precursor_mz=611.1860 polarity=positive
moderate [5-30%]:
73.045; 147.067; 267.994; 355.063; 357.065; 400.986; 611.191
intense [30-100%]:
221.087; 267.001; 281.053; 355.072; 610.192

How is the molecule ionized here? [2M+Na]+. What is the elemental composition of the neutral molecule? C12H15ClN6O. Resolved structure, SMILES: Cn1cc(Cl)cc1C(=O)NC1CNCC1n1ccnn1. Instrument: Bruker timsTOF Pro 2. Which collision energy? stepped 20/40/60 eV. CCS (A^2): 229.8.
